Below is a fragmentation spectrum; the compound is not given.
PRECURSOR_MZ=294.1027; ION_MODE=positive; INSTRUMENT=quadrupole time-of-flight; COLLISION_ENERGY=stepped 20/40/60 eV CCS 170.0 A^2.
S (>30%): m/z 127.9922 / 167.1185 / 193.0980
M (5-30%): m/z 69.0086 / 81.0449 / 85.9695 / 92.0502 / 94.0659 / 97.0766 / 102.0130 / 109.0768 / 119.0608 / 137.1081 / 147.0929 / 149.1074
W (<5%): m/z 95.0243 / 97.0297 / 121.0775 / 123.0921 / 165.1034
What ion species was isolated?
[M+H]+
Formula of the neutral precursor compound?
C12H15N5O2S
Compute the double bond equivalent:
8
Which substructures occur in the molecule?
amide; pyrazole
Candidate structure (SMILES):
CCn1cc(C2OCCC2C(=O)Nc2nncs2)cn1
